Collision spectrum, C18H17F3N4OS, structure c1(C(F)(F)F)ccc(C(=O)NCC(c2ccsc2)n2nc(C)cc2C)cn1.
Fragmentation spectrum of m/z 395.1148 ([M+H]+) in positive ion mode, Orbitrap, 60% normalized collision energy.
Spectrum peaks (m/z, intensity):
MEDIUM (5-30%): [146.0210 [C6H3F3N+], 164.0315]
LARGE (>30%): [97.0756 [C5H9N2+], 174.0159 [C7H3F3NO+]]
